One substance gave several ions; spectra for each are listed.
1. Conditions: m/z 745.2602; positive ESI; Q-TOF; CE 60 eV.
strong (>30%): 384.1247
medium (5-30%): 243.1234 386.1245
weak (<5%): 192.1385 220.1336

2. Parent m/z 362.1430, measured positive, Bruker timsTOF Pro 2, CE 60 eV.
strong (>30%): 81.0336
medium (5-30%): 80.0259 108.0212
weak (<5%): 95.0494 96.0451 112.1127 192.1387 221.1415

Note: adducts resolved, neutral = 361.1355 from 745.2602 as [2M+Na]+, 361.1357 from 362.1430 as [M+H]+.
1. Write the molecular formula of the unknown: C19H23NO4S
2. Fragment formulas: from the [2M+Na]+ precursor, 384.1247 C19H23NNaO4S+, 220.1336 C13H18NO2+
3. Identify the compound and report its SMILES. O=C(c1ccc(CS(=O)(=O)c2ccccc2)o1)N1CCCCCCC1
